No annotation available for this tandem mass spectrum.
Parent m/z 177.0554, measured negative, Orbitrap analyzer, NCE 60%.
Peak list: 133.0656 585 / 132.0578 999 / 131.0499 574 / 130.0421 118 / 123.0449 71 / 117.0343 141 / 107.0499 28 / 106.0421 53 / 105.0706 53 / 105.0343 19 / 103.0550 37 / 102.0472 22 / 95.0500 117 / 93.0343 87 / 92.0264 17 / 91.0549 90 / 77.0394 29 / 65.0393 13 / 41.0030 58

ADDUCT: [M-H]-
FORMULA: C10H10O3
SMILES: CCC1OC(=O)c2cc(O)ccc21
NAME: 3-ethyl-6-hydroxyphthalide
REPORTED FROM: Curvularia lunata
